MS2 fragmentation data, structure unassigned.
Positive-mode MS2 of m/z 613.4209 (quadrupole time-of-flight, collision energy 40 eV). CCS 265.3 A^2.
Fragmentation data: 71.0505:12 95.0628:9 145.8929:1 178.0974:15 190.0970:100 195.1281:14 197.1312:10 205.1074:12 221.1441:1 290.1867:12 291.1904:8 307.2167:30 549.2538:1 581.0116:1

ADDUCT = [2M+H]+
FORMULA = C16H26N4O2
SMILES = CC(C)OC1CC(NC2CCC(=O)NC2c2ccnn2C)C1
